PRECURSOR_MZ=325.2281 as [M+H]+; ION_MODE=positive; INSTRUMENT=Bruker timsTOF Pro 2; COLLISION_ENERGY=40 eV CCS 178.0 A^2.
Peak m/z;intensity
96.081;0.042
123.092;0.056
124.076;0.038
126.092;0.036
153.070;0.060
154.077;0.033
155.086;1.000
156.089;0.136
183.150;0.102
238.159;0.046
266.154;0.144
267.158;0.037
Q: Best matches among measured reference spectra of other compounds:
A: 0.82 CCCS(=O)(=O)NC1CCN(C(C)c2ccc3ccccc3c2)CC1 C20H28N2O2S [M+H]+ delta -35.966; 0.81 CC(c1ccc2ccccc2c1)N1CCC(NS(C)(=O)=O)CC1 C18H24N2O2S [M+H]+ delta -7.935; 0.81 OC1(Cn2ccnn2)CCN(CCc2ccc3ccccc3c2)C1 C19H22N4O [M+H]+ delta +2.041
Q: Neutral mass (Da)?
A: 324.2202
Q: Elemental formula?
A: C21H28N2O
Q: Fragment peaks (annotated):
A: 266.154 C18H20NO+; 183.150 C10H19N2O+; 155.086 C12H11+
Q: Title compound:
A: 1-[2-(naphthalen-2-yl)ethyl]-N-(propan-2-yl)piperidine-4-carboxamide
Q: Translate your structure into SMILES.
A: CC(C)NC(=O)C1CCN(CCc2ccc3ccccc3c2)CC1
